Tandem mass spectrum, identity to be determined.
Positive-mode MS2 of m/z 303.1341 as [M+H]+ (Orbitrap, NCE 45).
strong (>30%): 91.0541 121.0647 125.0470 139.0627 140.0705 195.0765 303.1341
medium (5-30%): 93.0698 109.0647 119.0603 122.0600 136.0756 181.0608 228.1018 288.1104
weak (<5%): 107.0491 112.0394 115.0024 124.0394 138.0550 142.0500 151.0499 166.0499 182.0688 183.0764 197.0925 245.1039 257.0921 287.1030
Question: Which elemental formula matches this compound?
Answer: C16H18N2O4
Question: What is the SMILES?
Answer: C(NC(=O)c1cc(=O)c(OC)cn1C)c1ccccc1OC
